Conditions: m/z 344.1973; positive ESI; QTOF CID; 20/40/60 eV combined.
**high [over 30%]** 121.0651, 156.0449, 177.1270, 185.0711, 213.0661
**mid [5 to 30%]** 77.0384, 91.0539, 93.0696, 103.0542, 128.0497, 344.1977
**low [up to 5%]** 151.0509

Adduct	[M+H]+
Formula	C19H25N3O3
Groups	amide, benzene ring
Smiles	Cc1n[nH]c(=O)c(C(=O)NCCc2ccc(OCC(C)C)cc2)c1C
